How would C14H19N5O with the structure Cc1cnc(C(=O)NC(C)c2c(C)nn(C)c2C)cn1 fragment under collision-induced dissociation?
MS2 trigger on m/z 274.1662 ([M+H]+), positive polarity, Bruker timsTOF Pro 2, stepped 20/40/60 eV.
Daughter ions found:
```text
137.108  1.000
111.092  0.120
274.166  0.111
93.046  0.085
164.082  0.063
121.040  0.038
122.084  0.029
121.077  0.027
80.050  0.025
```
